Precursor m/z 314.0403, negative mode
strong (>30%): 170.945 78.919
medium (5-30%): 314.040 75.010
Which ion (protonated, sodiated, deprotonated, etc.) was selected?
[M-H]-
Formula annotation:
C13H18BrNO3
State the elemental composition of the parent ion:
C13H17BrNO3-
Write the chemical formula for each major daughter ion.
170.945 C6H4BrO-, 78.919 Br-
Groups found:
amide; alcohol; benzene ring; aryl bromide
Output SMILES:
C(C)(CC)(CO)NC(=O)COc1ccc(Br)cc1
Instrument:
Bruker timsTOF Pro 2
Collision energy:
20/40/60 eV combined
Collision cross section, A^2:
165.4
